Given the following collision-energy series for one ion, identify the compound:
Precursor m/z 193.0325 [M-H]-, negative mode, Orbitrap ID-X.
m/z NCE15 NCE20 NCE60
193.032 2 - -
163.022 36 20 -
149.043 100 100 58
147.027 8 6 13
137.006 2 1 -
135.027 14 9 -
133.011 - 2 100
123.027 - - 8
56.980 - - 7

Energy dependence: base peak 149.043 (C9H9S-) at low CE -> 133.011 (C8H5S-) at high CE.
fragments: 163.022 C9H7OS-, 149.043 C9H9S-, 147.027 C9H7S-, 135.027 C8H7S-, 133.011 C8H5S-
formula: C10H10O2S
name: Thiochroman-4-carboxylic Acid
smiles: O=C(O)C1CCSc2ccccc21
